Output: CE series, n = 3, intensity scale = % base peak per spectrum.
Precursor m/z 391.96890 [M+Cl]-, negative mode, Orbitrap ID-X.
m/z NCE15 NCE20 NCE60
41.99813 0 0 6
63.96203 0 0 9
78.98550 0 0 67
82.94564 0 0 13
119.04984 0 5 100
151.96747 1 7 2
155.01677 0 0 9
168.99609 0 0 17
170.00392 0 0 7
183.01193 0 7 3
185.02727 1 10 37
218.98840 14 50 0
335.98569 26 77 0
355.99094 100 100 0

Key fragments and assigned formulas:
355.99094 C12H13Cl2FNO4S-, 335.98569 C12H12Cl2NO4S-, 185.02727 C8H9O3S-, 168.99609 C7H5O3S-, 82.94564 CHCl2-, 78.98550 CH3O2S-
Candidate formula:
C12H14Cl2FNO4S
Class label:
Benzenoids > Benzene and substituted derivatives > Benzenesulfonyl compounds
Structural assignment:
CS(=O)(=O)c1ccc(C(O)C(CF)NC(=O)C(Cl)Cl)cc1
What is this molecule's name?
Florfenicol
